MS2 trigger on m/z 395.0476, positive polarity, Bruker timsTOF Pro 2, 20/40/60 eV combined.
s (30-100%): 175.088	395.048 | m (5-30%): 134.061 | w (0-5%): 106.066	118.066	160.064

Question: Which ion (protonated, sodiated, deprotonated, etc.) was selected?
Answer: [M+H]+
Question: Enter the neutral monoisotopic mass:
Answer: 394.0390
Question: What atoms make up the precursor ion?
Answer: C17H16ClN2O5S+
Question: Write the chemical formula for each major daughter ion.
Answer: 134.061 C8H8NO+
Question: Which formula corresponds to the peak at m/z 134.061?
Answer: C8H8NO+
Question: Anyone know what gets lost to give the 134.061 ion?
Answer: C9H8ClNO4S
Question: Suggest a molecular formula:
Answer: C17H15ClN2O5S
Question: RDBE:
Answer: 11
Question: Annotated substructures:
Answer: carboxylic acid; lactam; aniline nitrogen; sulfonamide; benzene ring; aryl chloride
Question: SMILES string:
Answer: CN1CCc2c(NS(=O)(=O)c3ccc(C(=O)O)cc3Cl)cccc2C1=O
Question: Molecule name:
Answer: 3-chloro-4-[(2-methyl-1-oxo-1,2,3,4-tetrahydroisoquinolin-5-yl)sulfamoyl]benzoic acid
